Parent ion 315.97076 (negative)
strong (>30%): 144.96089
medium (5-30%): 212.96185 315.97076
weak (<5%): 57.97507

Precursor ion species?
[M-H]-
Which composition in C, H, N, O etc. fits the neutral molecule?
C11H9Cl2N3O2S
Which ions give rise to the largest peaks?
144.96089 C6H3Cl2-
Hydrogen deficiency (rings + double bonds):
8
In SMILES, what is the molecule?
N(C(=O)c1c(Cl)cccc1Cl)c1nnc(COC)s1
Instrument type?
Orbitrap ID-X
CE:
30% (normalized)
